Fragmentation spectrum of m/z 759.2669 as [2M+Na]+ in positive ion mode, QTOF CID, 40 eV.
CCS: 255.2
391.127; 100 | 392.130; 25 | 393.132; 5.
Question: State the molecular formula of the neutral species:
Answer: C20H20N2O5
Question: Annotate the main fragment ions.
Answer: 391.127 C20H20N2NaO5+
